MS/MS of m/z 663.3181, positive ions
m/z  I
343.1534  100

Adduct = [2M+Na]+
Formula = C19H20N4O
Instrument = Bruker timsTOF Pro 2
Collision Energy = 20 eV
Ccs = 277.2
